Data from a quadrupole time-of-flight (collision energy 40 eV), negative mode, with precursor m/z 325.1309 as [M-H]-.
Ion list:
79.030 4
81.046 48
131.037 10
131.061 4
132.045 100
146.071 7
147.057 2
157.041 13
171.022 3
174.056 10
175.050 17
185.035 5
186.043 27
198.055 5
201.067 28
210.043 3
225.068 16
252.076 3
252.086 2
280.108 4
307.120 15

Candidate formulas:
C17H18N4O3 (+0.9 ppm), C9H19F5N4O3 (+1.4 ppm), C12H18F4N4O2 (+4.9 ppm); 47 CHNOPSFCl formulas within 10 ppm
Molecular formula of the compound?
C17H18N4O3
Can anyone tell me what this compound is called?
N-[(1S,2R,3R)-3-hydroxy-2-(4-methyl-1H-pyrazol-1-yl)cyclobutyl]-2-methyl-1,3-benzoxazole-6-carboxamide
Q: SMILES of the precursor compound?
Cc1nc2ccc(C(=O)NC3CC(O)C3n3cc(C)cn3)cc2o1
